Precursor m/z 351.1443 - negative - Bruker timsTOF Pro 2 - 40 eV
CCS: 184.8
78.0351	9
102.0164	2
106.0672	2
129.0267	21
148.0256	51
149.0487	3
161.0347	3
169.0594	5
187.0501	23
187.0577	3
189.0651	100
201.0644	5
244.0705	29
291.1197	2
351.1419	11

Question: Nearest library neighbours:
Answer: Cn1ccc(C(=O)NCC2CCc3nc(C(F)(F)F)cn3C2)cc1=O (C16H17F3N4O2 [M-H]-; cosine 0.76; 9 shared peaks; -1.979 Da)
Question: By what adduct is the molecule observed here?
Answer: [M-H]-
Question: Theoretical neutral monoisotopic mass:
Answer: 352.1511
Question: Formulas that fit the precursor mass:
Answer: C17H19F3N4O (+1.4 ppm), C13H26FN4O2PS (+5.0 ppm), C16H21FN4O4 (-8.8 ppm); 61 CHNOPSFCl formulas within 10 ppm
Question: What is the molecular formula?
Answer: C17H19F3N4O
Question: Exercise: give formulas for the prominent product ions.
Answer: 244.0705 C10H9F3N3O-; 189.0651 C8H8F3N2-; 187.0501 C8H6F3N2-; 148.0256 C5H3F3N2-; 129.0267 C5H3F2N2-
Question: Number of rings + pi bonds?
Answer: 9
Question: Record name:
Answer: 3-ethyl-N-{[2-(trifluoromethyl)-5H,6H,7H,8H-imidazo[1,2-a]pyridin-6-yl]methyl}pyridine-4-carboxamide
Question: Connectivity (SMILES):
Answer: CCc1cnccc1C(=O)NCC1CCc2nc(C(F)(F)F)cn2C1
